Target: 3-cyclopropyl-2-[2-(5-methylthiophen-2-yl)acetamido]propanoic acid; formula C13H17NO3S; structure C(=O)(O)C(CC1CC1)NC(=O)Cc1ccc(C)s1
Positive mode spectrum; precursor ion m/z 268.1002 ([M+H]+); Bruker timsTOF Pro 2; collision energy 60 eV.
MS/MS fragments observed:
strong (>30%): 77.039 [C6H5+] 111.027 [C6H7S+]
medium (5-30%): 67.055 [C5H7+] 78.046 [C6H6+]
weak (<5%): 65.039 [C5H5+] 69.058 [C4H7N+] 70.996 84.081 [C5H10N+] 85.011 [C4H5S+] 113.023 [C5H5O3+]
CCS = 159.4
